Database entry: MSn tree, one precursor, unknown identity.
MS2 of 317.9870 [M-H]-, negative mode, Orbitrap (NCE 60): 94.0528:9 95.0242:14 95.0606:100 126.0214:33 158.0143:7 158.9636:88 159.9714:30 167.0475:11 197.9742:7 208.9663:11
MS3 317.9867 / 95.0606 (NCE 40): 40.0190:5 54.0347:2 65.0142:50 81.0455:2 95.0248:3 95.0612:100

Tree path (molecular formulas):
C11H10Cl2N3O2S-, minus C6H3Cl2NO2S gives C5H7N2-
Q: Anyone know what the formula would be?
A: C11H11Cl2N3O2S
Q: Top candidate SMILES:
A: Cc1nn(C)cc1S(=O)(=O)Nc1ccc(Cl)c(Cl)c1
